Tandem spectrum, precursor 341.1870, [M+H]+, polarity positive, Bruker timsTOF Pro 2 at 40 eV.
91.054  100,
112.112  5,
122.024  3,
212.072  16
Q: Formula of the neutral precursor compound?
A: C20H24N2O3
Q: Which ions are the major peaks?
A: 212.072 C13H10NO2+; 112.112 C7H14N+; 91.054 C7H7+
Q: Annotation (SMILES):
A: CC(C)(O)C1CCCN1C(=O)c1ccc(OCc2ccccc2)nc1
